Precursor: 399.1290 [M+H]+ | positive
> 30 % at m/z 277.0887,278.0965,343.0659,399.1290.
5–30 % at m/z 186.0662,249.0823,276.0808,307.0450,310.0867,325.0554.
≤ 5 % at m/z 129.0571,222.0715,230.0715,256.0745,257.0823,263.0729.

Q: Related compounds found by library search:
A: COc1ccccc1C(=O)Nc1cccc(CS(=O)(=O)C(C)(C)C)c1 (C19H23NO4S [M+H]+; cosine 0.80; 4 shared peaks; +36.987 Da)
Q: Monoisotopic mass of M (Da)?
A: 398.1213
Q: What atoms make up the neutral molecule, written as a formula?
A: C20H19FN4O2S
Q: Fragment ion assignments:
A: 343.0659 C16H12FN4O2S+; 325.0554 C16H10FN4OS+; 277.0887 C16H10FN4+
Q: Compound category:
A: Quinolines and derivatives / Aminoquinolines and derivatives
Q: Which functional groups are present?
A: sulfone; benzene ring; pyridine; pyrazole; aryl fluoride
Q: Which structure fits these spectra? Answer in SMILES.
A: CC(C)(C)S(=O)(=O)c1ccc2nccc(Nc3n[nH]c4ccc(F)cc34)c2c1
Q: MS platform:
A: Orbitrap ID-X, MSn scans merged into one pseudo-MS2
Q: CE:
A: NCE 20/30/40/60 merged
